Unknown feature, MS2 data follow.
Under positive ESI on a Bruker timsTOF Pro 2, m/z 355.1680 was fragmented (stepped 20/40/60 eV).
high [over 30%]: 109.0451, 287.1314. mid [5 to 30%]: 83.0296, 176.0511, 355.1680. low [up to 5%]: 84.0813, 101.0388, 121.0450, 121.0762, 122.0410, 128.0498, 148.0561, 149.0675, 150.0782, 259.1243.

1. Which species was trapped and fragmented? [M+H]+
2. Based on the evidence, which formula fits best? C18H19FN6O
3. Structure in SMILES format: O=C(c1cn(Cc2cccc(F)c2)nn1)N1CCCC1Cn1ccnc1
